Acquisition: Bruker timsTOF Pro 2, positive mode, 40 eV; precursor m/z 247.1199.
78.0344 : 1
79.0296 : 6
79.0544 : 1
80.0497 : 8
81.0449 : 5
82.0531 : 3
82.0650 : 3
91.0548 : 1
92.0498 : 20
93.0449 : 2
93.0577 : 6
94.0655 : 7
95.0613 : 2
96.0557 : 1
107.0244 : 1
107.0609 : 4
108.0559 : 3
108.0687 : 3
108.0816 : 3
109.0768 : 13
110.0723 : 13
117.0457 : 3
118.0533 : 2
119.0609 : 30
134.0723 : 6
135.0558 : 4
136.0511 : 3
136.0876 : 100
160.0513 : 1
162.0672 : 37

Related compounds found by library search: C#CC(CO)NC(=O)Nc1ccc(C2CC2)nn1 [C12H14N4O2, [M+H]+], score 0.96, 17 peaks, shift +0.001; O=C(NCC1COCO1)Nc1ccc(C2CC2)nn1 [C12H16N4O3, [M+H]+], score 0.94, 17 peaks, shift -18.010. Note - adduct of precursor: [M+H]+. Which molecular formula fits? C12H14N4O2. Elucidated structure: O=C(NCC#CCO)Nc1ccc(C2CC2)nn1.
